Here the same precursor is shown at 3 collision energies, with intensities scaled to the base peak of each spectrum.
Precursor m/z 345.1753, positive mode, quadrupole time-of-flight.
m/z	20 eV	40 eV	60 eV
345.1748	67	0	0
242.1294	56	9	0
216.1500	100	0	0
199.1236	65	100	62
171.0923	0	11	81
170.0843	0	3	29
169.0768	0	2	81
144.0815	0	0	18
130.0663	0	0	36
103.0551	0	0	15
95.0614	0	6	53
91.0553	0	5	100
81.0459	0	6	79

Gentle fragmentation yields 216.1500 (C13H18N3+) as the main ion, while stronger fragmentation makes 91.0553 (C7H7+) the main ion.
ADDUCT	[M+H]+
FRAGMENTS	242.1294 C14H16N3O+; 216.1500 C13H18N3+; 199.1236 C13H15N2+; 103.0551 C8H7+; 95.0614 C5H7N2+; 91.0553 C7H7+; 81.0459 C4H5N2+
FORMULA	C18H24N4OS
SMILES	O=C(NCc1nccn1CCCc1ccccc1)NCC1CSC1
